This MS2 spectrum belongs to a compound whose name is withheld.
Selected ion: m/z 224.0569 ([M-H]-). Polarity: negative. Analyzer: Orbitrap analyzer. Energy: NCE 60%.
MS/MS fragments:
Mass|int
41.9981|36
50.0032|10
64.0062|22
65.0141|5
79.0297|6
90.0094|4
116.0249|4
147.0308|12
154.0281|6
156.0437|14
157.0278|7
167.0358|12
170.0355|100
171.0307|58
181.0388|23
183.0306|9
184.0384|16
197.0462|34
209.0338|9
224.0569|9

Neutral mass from [M-H]-: 224.0569 + 1.0073 = 225.0642 Da.
The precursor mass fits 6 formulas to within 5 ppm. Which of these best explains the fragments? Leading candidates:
C6H7F4N5 +1.9 ppm, 25%
C7H12FNO6 -3.1 ppm, 56%
C11H7N5O -3.9 ppm, 100%
Result: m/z 170.0355 explained (C9H4N3O-, C11H7N5O); not explained (C7H12FNO6).
C11H7N5O explains the most fragment signal, so it is taken as the formula (-3.9 ppm, 11 rings plus double bonds).
Can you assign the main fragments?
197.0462 C10H5N4O-, loss of hydrogen cyanide (CHN)
184.0384 C9H4N4O-, loss of C2H2N
181.0388 C9H3N5-, loss of C2H3O
170.0355 C9H4N3O-, loss of C2H2N2
41.9981 CNO-, loss of C10H6N4; cyanate
Product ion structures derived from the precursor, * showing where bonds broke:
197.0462 *c1c(C)nn2c1[nH]c(=O)c1cccnc12
184.0384 *c1nn2c([nH]c(=O)c3cccnc32)c1*
What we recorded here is KDM4D-IN-1, with formula C11H7N5O and SMILES Cc1nn2c([nH]c(=O)c3cccnc32)c1C#N.
Identify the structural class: Organoheterocyclic compounds > Pyridines and derivatives > Pyrazolylpyridines
